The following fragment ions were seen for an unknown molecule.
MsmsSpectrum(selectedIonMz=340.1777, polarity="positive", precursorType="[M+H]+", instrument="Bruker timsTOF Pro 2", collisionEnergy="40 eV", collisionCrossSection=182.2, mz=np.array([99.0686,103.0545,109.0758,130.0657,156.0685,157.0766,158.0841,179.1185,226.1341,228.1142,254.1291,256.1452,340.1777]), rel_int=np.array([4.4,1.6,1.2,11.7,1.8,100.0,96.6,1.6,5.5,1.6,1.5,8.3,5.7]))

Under [M+H]+, neutral M equals 340.1777 - 1.0073 = 339.1704 Da.
Elemental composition C18H21N5O2 (+2.6 ppm, RDBE 11), picked from 33 formulas within 10 ppm.
Consistent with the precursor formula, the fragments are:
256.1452 C15H18N3O+, loss of C3H4N2O
226.1341 C14H16N3+, loss of C4H6N2O2
158.0841 C10H10N2+, loss of C8H12N3O2
157.0766 C10H9N2+, loss of C8H13N3O2
130.0657 C9H8N+, loss of C9H14N4O2
Each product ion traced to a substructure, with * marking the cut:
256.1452 *C1C(C)OCCN1Cc1ccc(-n2ccnc2)cc1
158.0841 *Cc1ccc(-n2ccnc2)cc1
157.0766 *Cc1ccc(-n2ccnc2)cc1
Identified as Cc1noc(C2C(C)OCCN2Cc2ccc(-n3ccnc3)cc2)n1 (molecular formula C18H21N5O2).
